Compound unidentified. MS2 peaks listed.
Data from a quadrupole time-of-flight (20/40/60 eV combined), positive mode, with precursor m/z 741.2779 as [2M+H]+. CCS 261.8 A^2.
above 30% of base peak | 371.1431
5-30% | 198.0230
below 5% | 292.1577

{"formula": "C20H22N2O3S", "smiles": "C1N(C(=O)c2cccc(NS(C)(=O)=O)c2)c2ccccc2C12CCCC2"}
